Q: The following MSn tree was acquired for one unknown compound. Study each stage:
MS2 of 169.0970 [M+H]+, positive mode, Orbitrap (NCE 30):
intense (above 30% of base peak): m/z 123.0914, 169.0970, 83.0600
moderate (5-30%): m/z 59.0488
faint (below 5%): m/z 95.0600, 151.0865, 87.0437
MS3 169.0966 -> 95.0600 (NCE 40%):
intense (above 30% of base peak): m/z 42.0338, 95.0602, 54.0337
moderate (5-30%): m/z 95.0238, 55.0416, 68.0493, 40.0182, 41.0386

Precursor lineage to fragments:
C8H13N2O2+ -(C3H6O2)-> C5H7N2+
FORMULA	C8H12N2O2
SMILES	Cn1cc(C(C)(C)C(=O)O)cn1
